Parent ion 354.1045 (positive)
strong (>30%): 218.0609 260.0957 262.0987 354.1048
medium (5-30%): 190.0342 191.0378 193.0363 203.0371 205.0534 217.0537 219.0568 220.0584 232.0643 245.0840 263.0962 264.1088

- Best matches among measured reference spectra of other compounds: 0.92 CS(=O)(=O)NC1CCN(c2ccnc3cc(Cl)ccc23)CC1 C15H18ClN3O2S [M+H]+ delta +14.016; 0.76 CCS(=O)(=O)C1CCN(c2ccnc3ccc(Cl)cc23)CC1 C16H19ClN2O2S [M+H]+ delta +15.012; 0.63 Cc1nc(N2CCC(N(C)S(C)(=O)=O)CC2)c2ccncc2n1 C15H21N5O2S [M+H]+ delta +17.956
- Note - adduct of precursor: [M+H]+
- What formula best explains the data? C16H20ClN3O2S
- Substructures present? sulfonamide, benzene ring, pyridine, piperidine, aryl chloride
- Enter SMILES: CCS(=O)(=O)NC1CCN(c2ccnc3cc(Cl)ccc23)CC1
- Instrument: Bruker timsTOF Pro 2
- Energy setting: 40 eV
- Collision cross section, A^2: 182.4
